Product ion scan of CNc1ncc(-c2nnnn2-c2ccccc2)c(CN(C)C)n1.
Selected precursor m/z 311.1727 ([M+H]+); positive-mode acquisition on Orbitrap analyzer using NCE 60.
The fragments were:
238.1086 14
223.0851 100
209.0820 10
196.0740 51
184.0868 8
183.0789 9
182.0711 17
180.0554 9
170.0710 35
156.0677 18
155.0599 13
92.0491 8
